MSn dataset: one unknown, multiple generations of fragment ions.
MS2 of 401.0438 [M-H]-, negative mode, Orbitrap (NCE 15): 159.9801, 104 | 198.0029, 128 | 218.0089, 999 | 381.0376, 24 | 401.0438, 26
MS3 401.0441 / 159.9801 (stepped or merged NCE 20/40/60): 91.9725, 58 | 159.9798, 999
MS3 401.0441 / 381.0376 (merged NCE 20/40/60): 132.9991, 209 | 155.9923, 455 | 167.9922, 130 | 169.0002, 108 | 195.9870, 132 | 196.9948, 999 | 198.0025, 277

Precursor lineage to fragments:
C16H15F2N2O4S2-, minus C10H13N2O3S gives C6H2F2OS-
C16H15F2N2O4S2-, minus FH gives C16H14FN2O4S2-
{"formula": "C16H16F2N2O4S2", "class": "Benzene and substituted derivatives / Benzenesulfonamides", "name": "PEPA", "smiles": "NC(=O)COc1c(F)cc(SCCNS(=O)(=O)c2ccccc2)cc1F"}
